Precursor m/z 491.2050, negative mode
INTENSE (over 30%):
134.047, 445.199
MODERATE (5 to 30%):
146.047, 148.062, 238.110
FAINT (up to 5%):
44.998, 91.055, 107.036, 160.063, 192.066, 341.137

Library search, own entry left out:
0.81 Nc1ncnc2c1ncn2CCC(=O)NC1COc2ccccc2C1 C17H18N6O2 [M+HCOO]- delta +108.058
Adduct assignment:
[M+HCOO]-
Which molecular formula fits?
C24H26N6O3
Parent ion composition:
C25H27N6O5-
Top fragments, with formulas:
445.199 C24H25N6O3-, 148.062 C6H6N5-, 134.047 C5H4N5-
Neutral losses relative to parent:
CH2O2 (formic acid from the adduct) to 445.199
How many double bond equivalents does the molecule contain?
15
Structural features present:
amide; methoxy; benzene ring; pyrazole; pyrimidine
Structure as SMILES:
COc1cc(OC)cc(C(=O)NCCn2ncc3c(NCCc4ccccc4)ncnc32)c1
Which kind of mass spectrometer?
Orbitrap ID-X
CE:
merged NCE 15/20/60
